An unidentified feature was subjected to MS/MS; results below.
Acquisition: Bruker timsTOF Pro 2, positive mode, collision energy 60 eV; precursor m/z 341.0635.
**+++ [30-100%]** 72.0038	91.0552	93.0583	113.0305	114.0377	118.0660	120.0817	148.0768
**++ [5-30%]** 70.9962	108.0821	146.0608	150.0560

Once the [M+H]+ adduct is accounted for, M = 341.0635 - 1.0073 = 340.0562 Da.
Candidates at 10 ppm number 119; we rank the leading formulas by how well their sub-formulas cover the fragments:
C6H16Cl2F2N8S -0.4 ppm, 100%
C9H11F3N6O3S -0.9 ppm, 100%
C12H10F2N6O2S +2.4 ppm, 100%
C14H16N2O4S2 +3.2 ppm, 100%
Result: C14H16N2O4S2 (+3.2 ppm, RDBE 8). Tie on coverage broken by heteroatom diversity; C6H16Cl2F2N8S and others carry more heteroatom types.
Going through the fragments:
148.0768 C9H10NO+, loss of C5H7NO3S2
120.0817 C8H10N+, loss of C6H7NO4S2
118.0660 C8H8N+, loss of C6H9NO4S2
114.0377 C5H8NS+, loss of C9H9NO4S
113.0305 C5H7NS+, loss of C9H10NO4S
Here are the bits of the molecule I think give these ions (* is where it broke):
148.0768 *Nc1ccc(C(*)=O)c(C)c1C
120.0817 *Nc1ccc(*)c(C)c1C
118.0660 *Nc1ccc(*)c(C)c1C
114.0377 *c1sc(C)nc1C
Name: 4-(2,4-dimethyl-1,3-thiazole-5-sulfonamido)-2,3-dimethylbenzoic acid; Formula: C14H16N2O4S2; SMILES: Cc1nc(C)c(S(=O)(=O)Nc2ccc(C(=O)O)c(C)c2C)s1
